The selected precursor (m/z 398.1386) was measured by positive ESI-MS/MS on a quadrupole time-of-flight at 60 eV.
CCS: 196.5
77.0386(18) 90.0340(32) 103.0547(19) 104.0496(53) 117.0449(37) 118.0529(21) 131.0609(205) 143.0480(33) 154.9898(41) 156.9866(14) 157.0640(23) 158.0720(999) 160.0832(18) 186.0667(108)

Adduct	[M+H]+
Formula	C20H20ClN5O2
Fragments	186.0667 C10H8N3O+; 158.0720 C9H8N3+; 143.0480 C10H7O+; 90.0340 C6H4N+
Smiles	CCCNC(=O)c1ccc(NC(=O)c2cncc(-c3cnn(C)c3)c2)cc1Cl
